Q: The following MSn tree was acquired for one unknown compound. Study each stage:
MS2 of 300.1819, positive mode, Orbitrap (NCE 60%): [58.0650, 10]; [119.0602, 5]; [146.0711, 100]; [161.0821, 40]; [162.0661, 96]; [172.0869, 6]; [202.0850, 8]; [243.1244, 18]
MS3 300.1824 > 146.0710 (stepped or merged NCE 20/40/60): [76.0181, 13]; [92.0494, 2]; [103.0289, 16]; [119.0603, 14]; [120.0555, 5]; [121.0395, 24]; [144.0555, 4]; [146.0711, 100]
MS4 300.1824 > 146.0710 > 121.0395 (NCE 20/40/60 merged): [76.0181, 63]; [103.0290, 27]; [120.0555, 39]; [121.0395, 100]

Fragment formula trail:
C16H22N5O+ -(C8H14N2O)-> C8H8N3+
Adduct	[M+H]+
Formula	C16H21N5O
Smiles	CN1CCN(c2ccc(-c3noc(CC4CC4)n3)cn2)CC1
